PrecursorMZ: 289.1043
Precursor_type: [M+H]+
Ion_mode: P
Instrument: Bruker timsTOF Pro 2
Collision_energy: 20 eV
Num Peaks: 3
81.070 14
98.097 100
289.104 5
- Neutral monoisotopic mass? 288.0966
- Proposed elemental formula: C12H20N2O2S2
- Formula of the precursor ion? C12H21N2O2S2+
- Note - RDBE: 4
- SMILES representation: CCc1ccc(S(=O)(=O)NC2(CN)CCCC2)s1
